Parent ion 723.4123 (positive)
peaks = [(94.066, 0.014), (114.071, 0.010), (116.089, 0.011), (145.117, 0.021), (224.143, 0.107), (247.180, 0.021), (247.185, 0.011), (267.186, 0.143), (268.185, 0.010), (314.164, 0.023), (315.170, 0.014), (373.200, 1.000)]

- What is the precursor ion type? [2M+Na]+
- Which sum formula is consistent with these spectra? C18H27FN4O2
- Key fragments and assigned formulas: 267.186 C15H24FN2O+
- Please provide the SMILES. n1oc(C)nc1CN1CC(F)CC1CN(C)C(=O)CC1=CCCCC1
- Which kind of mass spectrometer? Bruker timsTOF Pro 2
- Which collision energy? stepped 20/40/60 eV
- CCS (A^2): 254.8
